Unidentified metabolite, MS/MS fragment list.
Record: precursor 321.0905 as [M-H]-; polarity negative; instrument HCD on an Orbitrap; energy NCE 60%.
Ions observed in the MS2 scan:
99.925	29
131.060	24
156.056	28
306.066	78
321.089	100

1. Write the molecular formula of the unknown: C18H15ClN4
2. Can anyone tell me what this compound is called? 7-chloro-8,10-dimethyl-3-phenyl-5,10-dihydropyridazino[3,4-b]quinoxaline
3. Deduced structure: Cc1cc2c(cc1Cl)Nc1cc(-c3ccccc3)nnc1N2C
